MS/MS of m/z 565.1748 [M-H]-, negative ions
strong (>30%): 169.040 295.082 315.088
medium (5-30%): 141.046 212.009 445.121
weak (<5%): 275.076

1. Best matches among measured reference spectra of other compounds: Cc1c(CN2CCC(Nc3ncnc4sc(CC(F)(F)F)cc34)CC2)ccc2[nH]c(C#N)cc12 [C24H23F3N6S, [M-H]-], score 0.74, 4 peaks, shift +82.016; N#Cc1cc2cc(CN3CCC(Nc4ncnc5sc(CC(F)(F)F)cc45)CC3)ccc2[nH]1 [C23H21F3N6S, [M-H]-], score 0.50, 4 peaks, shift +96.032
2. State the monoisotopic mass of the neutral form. 566.1824
3. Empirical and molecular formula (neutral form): C27H25F3N8OS
4. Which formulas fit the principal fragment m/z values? 315.088 C13H14F3N4S-, 275.076 C13H12FN4S-, 212.009 C8H4F2N3S-, 141.046 C9H5N2-
5. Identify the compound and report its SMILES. N#Cc1cc2cc(CN3CCC(Nc4ncnc5sc(CC(F)(F)F)cc45)CC3)c(O)cc2n1Cc1cn[nH]c1
6. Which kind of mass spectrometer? Orbitrap ID-X
7. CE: NCE 60
